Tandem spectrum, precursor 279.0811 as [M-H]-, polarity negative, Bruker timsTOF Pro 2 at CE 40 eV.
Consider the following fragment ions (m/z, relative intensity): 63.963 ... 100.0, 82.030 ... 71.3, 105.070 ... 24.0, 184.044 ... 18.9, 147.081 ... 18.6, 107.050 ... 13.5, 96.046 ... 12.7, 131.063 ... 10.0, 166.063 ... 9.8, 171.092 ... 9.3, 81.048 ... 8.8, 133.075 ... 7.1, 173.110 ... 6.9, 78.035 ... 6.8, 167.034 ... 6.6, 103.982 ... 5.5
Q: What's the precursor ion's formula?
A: C13H15N2O3S-
Q: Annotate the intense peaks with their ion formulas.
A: 105.070 C8H9-, 82.030 C4H4NO-, 63.963 O2S-
Q: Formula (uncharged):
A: C13H16N2O3S
Q: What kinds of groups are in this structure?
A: sulfonamide, benzene ring
Q: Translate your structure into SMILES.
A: Cc1ccc(CNS(=O)(=O)Cc2cc(C)on2)cc1
Q: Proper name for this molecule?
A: 1-(5-methyl-1,2-oxazol-3-yl)-N-[(4-methylphenyl)methyl]methanesulfonamide
